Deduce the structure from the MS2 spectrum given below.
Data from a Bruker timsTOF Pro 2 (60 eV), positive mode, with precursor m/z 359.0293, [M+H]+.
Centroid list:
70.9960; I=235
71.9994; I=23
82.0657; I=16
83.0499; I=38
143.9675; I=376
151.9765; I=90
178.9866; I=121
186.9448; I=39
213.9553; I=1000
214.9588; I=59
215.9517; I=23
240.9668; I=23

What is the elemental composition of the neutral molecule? C14H15ClN2O3S2. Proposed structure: c1(Cl)ccc(-c2nc(CC(=O)NC3(CO)CCOC3)cs2)s1. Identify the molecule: 2-[2-(5-chlorothiophen-2-yl)-1,3-thiazol-4-yl]-N-[3-(hydroxymethyl)oxolan-3-yl]acetamide.
